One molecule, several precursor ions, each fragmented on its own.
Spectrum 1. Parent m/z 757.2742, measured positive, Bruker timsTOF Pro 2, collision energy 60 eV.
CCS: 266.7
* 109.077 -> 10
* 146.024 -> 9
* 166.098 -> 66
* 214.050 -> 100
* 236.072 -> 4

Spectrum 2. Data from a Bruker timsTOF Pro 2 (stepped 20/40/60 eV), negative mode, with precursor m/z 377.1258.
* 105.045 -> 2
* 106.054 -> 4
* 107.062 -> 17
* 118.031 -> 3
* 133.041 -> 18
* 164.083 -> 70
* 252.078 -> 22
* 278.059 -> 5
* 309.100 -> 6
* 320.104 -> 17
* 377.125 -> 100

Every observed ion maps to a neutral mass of 378.1335 from 757.2742 as [2M+H]+; 378.1331 from 377.1258 as [M-H]-.
Q: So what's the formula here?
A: C20H18N4O4
Q: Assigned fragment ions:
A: from the [2M+H]+ precursor, 214.050 C12H8NO3+; 166.098 C8H12N3O+; 146.024 C8H4NO2+; 109.077 C6H9N2+
Q: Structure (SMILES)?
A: CNC(=O)Nc1ccc(NC(=O)c2ccccc2NC(=O)c2ccco2)cc1
